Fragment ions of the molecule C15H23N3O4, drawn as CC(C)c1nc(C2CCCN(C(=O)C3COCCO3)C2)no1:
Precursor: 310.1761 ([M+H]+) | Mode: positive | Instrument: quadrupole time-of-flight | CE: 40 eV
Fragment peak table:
212.140 5
196.145 55
195.113 6
167.118 7
152.083 2
151.087 4
127.087 5
126.103 100
123.092 5
111.092 5
109.077 16
97.077 3
87.044 41
84.081 4
CCS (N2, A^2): 170.6
